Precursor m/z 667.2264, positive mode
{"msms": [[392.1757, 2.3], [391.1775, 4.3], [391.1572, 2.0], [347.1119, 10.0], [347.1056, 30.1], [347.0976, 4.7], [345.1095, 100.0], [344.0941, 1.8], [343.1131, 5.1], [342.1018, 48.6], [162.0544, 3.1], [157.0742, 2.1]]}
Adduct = [2M+Na]+
Neutral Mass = 322.1197
Formula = C15H19ClN4O2
Rdbe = 8
Name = N-[1-(4-chlorophenyl)butyl]-2-(4-methyl-5-oxo-4,5-dihydro-1H-1,2,4-triazol-1-yl)acetamide
Smiles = C(CC)C(NC(=O)Cn1ncn(C)c1=O)c1ccc(Cl)cc1
Instrument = Bruker timsTOF Pro 2
Collision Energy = 20 eV
Ccs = 249.9
